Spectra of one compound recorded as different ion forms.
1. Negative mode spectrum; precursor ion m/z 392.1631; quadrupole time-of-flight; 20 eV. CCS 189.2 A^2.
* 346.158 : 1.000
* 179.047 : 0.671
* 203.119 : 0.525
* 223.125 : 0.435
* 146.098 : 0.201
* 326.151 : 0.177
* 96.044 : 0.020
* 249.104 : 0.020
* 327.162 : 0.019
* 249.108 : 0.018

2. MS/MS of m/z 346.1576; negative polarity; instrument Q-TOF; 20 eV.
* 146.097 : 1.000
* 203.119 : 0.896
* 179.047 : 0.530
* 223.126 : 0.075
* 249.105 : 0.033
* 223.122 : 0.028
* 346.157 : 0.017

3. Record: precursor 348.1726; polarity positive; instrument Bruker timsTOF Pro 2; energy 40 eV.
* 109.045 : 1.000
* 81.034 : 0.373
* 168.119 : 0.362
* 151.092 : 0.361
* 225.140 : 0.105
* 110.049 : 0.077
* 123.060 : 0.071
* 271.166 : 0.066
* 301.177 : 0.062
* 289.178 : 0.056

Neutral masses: 347.1649 from 392.1631 as [M+HCOO]-, 347.1649 from 346.1576 as [M-H]-, 347.1653 from 348.1726 as [M+H]+.
- Write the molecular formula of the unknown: C18H22FN3O3
- Major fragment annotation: from the [M-H]- precursor, 249.105 C13H14FN2O2-, 223.126 C12H16FN2O-, 203.119 C12H15N2O-, 179.047 C8H7N2O3-, 146.097 C10H12N-
- Which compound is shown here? N-[2-(2-fluorophenyl)-2-methylpropyl]-2-({[(furan-2-yl)methyl]carbamoyl}amino)acetamide
- 2D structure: CC(C)(CNC(=O)CNC(=O)NCc1ccco1)c1ccccc1F
